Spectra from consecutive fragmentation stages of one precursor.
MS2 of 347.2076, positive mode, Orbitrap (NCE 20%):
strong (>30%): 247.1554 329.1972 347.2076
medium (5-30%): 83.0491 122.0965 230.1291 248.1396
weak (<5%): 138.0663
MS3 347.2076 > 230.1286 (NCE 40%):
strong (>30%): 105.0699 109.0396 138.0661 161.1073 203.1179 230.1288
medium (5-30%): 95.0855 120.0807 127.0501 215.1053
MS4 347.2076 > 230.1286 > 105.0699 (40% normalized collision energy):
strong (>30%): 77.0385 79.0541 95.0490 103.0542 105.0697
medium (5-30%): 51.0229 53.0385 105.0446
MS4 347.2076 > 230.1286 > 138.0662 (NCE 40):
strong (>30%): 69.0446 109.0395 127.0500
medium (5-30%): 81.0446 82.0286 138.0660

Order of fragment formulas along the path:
C18H27N4O3+ -(C5H11NO2)-> C13H16N3O+ -(C5H7N3O)-> C8H9+
C18H27N4O3+ -(C5H11NO2)-> C13H16N3O+ -(C7H8)-> C6H8N3O+
adduct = [M+H]+
formula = C18H26N4O3
smiles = COc1ccnc(NCC23CC(NC(=O)C4CC4C)(C2)C(C)(C)O3)n1
